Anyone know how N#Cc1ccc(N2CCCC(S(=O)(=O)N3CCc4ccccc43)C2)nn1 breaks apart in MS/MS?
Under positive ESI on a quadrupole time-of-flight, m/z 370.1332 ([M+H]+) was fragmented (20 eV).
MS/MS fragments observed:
mass/charge: 118.065,119.073,120.081,187.098,189.113,251.060,253.057,306.172,370.133
I: 5,26,20,100,13,67,5,35,17
CCS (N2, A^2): 184.8
